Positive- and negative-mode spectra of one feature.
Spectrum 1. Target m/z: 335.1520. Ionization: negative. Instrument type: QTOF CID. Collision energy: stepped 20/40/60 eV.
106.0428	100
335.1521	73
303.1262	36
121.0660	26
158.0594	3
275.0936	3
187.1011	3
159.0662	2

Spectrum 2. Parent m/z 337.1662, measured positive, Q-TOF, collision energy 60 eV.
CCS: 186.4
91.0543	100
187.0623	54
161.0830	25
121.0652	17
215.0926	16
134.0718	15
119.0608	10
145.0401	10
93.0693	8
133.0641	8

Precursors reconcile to 336.1593 from 335.1520 as [M-H]-; 336.1589 from 337.1662 as [M+H]+.
Formula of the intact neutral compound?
C19H20N4O2
Can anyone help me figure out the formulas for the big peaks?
from the [M-H]- precursor, 303.1262 C18H15N4O-, 121.0660 C8H9O-
Putative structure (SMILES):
CCn1cnnc1-c1cccc(NC(=O)Cc2ccccc2OC)c1
